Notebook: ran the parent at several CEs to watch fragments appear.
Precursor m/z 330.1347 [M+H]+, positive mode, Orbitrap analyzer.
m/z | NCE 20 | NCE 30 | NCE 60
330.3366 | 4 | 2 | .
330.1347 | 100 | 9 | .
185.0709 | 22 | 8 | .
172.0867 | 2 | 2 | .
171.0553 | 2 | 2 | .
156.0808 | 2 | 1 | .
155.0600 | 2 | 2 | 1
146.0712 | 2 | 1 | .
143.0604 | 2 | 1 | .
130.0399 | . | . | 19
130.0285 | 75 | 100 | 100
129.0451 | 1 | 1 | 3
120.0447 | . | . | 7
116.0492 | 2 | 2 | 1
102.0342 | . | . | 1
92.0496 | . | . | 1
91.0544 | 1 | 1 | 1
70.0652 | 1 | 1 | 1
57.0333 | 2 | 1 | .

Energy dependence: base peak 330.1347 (C19H16N5O+) at low CE -> 130.0285 (C8H4NO+) at high CE.
FRAGMENTS: 185.0709 C11H9N2O+, 130.0285 C8H4NO+
FORMULA: C19H15N5O
SMILES: N#Cc1cccc(C(=O)N2CC(n3cc(-c4ccccc4)nn3)C2)c1
